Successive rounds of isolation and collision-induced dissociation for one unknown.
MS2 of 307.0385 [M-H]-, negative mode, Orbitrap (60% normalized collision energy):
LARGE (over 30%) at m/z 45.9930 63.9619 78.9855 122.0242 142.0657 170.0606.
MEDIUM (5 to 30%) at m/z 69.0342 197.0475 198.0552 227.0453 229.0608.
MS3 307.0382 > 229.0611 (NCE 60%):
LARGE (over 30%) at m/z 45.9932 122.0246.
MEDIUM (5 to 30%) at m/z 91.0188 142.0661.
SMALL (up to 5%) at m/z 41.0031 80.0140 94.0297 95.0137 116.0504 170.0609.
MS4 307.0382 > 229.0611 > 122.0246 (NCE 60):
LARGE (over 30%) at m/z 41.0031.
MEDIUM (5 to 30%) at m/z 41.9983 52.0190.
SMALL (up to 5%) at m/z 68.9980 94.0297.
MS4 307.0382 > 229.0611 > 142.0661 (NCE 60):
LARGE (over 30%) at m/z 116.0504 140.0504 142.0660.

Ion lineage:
C13H11N2O5S- -(CH2O2S)-> C12H9N2O3- -(C6H5NO)-> C6H4NO2-
- So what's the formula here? C13H12N2O5S
- Which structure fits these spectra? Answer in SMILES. CS(=O)(=O)Nc1ccc([N+](=O)[O-])cc1Oc1ccccc1
- What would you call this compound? nimesulide
